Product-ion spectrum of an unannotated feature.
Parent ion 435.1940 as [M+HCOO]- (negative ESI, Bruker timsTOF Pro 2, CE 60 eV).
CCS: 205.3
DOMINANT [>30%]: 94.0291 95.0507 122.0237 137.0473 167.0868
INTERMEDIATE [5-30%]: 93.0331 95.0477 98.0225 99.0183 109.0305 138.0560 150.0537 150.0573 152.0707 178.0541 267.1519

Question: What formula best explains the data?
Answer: C24H26N2O3
Question: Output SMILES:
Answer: Cc1cc(C(=O)NCC(=O)NCCC(c2ccccc2)c2ccccc2)c(C)o1
